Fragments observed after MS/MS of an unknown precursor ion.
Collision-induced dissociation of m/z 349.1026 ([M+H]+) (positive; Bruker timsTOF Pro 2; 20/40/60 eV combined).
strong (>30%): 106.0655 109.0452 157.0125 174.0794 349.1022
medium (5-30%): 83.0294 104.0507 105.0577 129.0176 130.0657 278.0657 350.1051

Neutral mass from [M+H]+: 349.1026 - 1.0073 = 348.0953 Da.
Elemental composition C17H17FN2O3S (+2.7 ppm, RDBE 10), picked from 108 formulas within 10 ppm.
Candidate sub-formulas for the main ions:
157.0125 C7H6FOS+, loss of C10H12N2O2
129.0176 C6H6FS+, loss of C11H12N2O3
109.0452 C7H6F+, loss of C10H12N2O3S; fluorobenzyl
106.0655 C7H8N+, loss of C10H10FNO3S
105.0577 C7H7N+, loss of C10H11FNO3S
Parts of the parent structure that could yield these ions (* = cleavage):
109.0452 *c1cc(C)cc(F)c1
106.0655 *CN(*)c1ccccc1
105.0577 *CN(*)c1ccccc1
The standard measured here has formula C17H17FN2O3S and structure Cc1cc(F)cc(S(=O)(=O)NC2CCN(c3ccccc3)C2=O)c1.
